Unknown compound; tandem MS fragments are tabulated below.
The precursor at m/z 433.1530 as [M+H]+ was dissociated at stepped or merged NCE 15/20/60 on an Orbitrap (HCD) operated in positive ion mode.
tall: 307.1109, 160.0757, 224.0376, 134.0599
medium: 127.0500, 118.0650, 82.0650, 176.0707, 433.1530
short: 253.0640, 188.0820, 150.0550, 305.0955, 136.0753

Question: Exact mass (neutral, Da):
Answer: 432.1467
Question: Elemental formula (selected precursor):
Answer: C20H25N4O5S+
Question: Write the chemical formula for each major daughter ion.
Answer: 307.1109 C15H19N2O3S+, 224.0376 C10H10NO3S+, 176.0707 C10H10NO2+, 160.0757 C10H10NO+, 134.0599 C8H8NO+, 127.0500 C5H7N2O2+, 118.0650 C8H8N+, 82.0650 C5H8N+
Question: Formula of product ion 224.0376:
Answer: C10H10NO3S+
Question: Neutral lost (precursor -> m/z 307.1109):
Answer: C5H6N2O2
Question: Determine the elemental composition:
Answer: C20H24N4O5S
Question: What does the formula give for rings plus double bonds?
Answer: 11
Question: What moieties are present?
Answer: amide, methoxy, sulfonamide, benzene ring, piperidine, pyrimidine
Question: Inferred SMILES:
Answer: N1(C(C)=O)CCc2cc(S(=O)(=O)N3CCC(Oc4ncc(OC)cn4)CC3)ccc21
